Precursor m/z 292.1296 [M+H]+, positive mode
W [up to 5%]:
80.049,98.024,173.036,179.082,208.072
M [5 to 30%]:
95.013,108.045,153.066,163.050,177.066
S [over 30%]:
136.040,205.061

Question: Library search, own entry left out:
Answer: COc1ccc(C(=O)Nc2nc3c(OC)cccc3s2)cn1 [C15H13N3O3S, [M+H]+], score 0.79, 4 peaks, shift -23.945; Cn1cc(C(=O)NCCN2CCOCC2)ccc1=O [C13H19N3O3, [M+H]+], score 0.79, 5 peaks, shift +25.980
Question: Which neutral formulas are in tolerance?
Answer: C14H17N3O4 (+1.4 ppm), C12H19F2N3OS (+2.2 ppm), C11H18FN3O5 (-2.5 ppm), C13H22ClNO4 (-4.9 ppm), C14H20ClF2NO (+7.5 ppm); 24 CHNOPSFCl formulas within 10 ppm
Question: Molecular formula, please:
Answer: C14H17N3O4
Question: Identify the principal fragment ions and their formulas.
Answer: 205.061 C10H9N2O3+; 136.040 C7H6NO2+; 108.045 C6H6NO+
Question: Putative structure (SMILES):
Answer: COc1ccc(C(=O)NC2CC(=O)N(C(C)C)C2=O)cn1
Question: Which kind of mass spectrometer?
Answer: Bruker timsTOF Pro 2
Question: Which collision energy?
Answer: 40 eV
Question: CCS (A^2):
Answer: 176.6
